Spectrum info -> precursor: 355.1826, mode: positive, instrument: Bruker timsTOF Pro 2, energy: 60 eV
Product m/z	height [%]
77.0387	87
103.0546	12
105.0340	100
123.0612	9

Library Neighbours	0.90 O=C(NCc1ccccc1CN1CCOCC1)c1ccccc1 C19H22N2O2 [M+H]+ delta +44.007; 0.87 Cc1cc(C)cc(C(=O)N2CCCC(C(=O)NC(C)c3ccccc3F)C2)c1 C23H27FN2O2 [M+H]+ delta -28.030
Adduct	[M+H]+
Candidate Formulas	C12H26N4O8 (+0.7 ppm), C13H30N4O3S2 (-1.7 ppm), C21H23FN2O2 (+2.7 ppm), C12H27ClN6O4 (-8.2 ppm), C19H31O2PS (-8.2 ppm); 48 CHNOPSFCl formulas within 10 ppm
Formula	C21H23FN2O2
Diagnostic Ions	105.0340 = benzoyl, 77.0387 = phenyl
Rdbe	11
Smiles	CC(C(=O)NC1CCN(C(=O)c2ccccc2)CC1)c1cccc(F)c1
